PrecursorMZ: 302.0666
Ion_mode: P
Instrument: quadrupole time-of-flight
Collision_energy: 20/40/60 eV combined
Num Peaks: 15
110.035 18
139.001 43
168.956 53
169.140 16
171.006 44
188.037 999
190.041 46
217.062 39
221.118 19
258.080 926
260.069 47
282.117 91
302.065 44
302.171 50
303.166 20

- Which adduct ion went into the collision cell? [M+Na]+
- what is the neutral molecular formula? C10H17NO6S
- Determine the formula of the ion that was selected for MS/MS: C10H17NNaO6S+
- Major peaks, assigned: 188.037 C7H10NO3S+
- functional_groups: carboxylic acid; amide; sulfone; methoxy
- Which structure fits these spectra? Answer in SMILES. OC(=O)C(C)(C)C(=O)NC1CS(=O)(=O)CC1OC
